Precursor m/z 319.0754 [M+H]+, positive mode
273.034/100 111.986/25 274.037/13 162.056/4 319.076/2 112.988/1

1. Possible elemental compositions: C15H12ClFN4O (-0.8 ppm), C13H8F2N6O2 (+1.4 ppm), C15H14N2O4S (+2.2 ppm), C13H16FO6P (+4.0 ppm), C15H11FN2O5 (+9.2 ppm); 80 CHNOPSFCl formulas within 10 ppm
2. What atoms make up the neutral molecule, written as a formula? C15H14N2O4S
3. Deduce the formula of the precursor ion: C15H15N2O4S+
4. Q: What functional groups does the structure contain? ester, amide, benzene ring, thiazole
5. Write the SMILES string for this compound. CCOC(=O)c1ccc2c(c1)N(C(=O)c1cscn1)CCO2
6. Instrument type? Bruker timsTOF Pro 2
7. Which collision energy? 20 eV
8. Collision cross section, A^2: 172.4
